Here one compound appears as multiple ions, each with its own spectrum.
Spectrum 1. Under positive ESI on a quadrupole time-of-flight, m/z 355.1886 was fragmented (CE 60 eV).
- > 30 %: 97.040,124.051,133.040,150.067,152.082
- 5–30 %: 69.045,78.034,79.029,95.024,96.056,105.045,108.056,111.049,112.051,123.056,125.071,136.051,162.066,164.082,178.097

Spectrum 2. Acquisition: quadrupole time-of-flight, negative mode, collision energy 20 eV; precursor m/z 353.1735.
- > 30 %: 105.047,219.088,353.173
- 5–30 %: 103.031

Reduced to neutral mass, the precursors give 354.1813 from 355.1886 as [M+H]+, 354.1808 from 353.1735 as [M-H]-.
1. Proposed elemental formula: C18H22N6O2
2. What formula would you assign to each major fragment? from the [M+H]+ precursor, 152.082 C7H10N3O+, 150.067 C7H8N3O+, 133.040 C7H5N2O+, 124.051 C5H6N3O+, 97.040 C4H5N2O+
3. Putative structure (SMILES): CCn1ccnc(N2CCC(NC(=O)c3cc(C#N)cn3C)CC2)c1=O
4. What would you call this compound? 4-cyano-N-[1-(4-ethyl-3-oxo-3,4-dihydropyrazin-2-yl)piperidin-4-yl]-1-methyl-1H-pyrrole-2-carboxamide
